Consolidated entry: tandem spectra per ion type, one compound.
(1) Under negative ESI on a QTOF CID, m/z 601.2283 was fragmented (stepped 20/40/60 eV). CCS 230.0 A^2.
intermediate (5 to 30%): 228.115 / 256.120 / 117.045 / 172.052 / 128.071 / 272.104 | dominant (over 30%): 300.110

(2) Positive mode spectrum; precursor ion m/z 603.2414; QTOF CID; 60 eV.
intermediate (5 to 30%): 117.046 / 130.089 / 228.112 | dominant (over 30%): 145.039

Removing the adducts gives 301.1178 from 601.2283 as [2M-H]-, 301.1171 from 603.2414 as [2M+H]+.
{"formula": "C14H15N5O3", "fragments": "from the [2M-H]- precursor, 300.110 C14H14N5O3-, 256.120 C13H14N5O-, 128.071 C6H10NO2-", "smiles": "O=C(O)C1CCCN(C(=O)c2ccc(-n3cnnn3)cc2)C1"}
